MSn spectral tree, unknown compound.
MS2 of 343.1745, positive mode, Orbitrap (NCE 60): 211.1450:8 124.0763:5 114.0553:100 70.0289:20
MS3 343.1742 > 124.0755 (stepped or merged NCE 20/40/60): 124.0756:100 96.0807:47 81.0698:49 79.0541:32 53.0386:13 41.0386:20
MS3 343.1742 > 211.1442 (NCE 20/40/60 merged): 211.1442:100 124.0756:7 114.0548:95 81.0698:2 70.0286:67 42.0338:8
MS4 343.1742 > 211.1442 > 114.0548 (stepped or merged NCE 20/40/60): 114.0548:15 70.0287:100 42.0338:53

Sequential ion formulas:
C16H24N4NaO3+ -(C9H14N3NaO2)-> C7H10NO+
C16H24N4NaO3+ -(C5H5N2NaO)-> C11H19N2O2+ -(C6H11N)-> C5H8NO2+
1. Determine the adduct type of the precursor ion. [M+Na]+
2. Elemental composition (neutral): C16H24N4O3
3. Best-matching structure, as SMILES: Cc1cnc(OCC2CCCN(C(=O)N3CCOCC3)C2)nc1
